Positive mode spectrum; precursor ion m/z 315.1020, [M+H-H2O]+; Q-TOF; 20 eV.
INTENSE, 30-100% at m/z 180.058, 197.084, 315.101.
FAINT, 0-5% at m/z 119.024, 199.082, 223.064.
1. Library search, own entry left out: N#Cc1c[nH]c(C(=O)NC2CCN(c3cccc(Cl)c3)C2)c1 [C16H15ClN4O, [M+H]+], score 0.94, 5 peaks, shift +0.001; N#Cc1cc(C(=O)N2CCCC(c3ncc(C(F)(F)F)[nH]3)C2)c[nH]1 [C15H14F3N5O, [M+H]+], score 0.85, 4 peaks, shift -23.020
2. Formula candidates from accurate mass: C14H13F5N4 (-2.3 ppm), C12H26FO3PS2 (+2.4 ppm), C22H12N4 (-2.7 ppm), C16H17ClN4O2 (+3.9 ppm); 82 CHNOPSFCl formulas within 10 ppm
3. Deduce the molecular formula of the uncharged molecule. C16H17ClN4O2
4. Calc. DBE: 10
5. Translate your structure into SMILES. C1CN(Cc2cc(C(=O)O)ccc2Cl)CCN1c1ncccn1
